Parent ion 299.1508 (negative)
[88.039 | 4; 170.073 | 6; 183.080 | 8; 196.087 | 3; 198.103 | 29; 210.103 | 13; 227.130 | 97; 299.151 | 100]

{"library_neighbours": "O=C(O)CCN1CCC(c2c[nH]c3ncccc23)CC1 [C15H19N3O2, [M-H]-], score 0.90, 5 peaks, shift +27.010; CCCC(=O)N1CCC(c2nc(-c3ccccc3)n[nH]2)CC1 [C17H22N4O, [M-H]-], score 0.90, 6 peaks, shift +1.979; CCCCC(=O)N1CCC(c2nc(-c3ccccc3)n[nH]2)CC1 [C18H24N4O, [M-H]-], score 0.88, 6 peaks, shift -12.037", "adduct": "[M-H]-", "candidate_formulas": "C16H20N4O2 (-1.8 ppm), C8H22ClFN8O (-2.8 ppm), C10H22F2N4O4 (-9.4 ppm); 25 CHNOPSFCl formulas within 10 ppm", "formula": "C16H20N4O2", "fragments": "227.130 C13H15N4-; 210.103 C13H12N3-; 198.103 C12H12N3-; 170.073 C10H8N3-; 88.039 C3H6NO2-", "smiles": "COCC(=O)N1CCC(c2cc(-c3ccncc3)[nH]n2)CC1", "instrument": "Bruker timsTOF Pro 2", "collision_energy": "20/40/60 eV combined", "ccs": "189.7"}
